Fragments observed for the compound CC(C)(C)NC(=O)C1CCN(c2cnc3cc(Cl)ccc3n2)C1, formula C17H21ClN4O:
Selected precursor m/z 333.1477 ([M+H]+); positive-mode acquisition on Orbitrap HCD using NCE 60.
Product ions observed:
[57.0696, 41] <C4H9+>
[98.0597, 5] <C5H8NO+>
[163.0058, 7] <C8H4ClN2+>
[165.0212, 7] <C8H6ClN2+>
[181.0161, 11]
[192.0320, 7] <C9H7ClN3+>
[203.0368, 7] <C11H8ClN2+>
[207.0789, 11] <C13H9N3+>
[215.0370, 17] <C12H8ClN2+>
[232.0636, 44] <C12H11ClN3+>
[242.0478, 91] <C13H9ClN3+>
[260.0584, 100] <C13H11ClN3O+>
